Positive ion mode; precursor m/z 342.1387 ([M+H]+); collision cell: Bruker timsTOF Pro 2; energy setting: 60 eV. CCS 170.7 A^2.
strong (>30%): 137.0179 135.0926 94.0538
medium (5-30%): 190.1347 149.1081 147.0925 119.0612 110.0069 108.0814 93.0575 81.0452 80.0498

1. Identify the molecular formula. C17H19N5OS
2. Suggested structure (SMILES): CC(c1nc(-c2cccs2)no1)N1CCc2c(ncn2C2CC2)C1
